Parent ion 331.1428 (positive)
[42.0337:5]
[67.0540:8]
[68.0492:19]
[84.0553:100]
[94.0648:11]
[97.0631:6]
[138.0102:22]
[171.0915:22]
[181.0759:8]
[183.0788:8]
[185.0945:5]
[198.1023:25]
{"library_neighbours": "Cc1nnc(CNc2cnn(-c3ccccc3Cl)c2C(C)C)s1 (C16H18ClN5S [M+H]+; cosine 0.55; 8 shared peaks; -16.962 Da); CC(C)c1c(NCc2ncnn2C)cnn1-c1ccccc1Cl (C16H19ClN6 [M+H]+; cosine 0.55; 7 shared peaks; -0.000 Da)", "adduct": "[M+H]+", "formula": "C16H19ClN6", "fragments": "198.1023 C12H12N3+, 171.0915 C11H11N2+, 84.0553 C3H6N3+", "smiles": "CC(C)c1c(NCc2cnnn2C)cnn1-c1ccccc1Cl", "instrument": "Orbitrap ID-X", "collision_energy": "NCE 60%"}
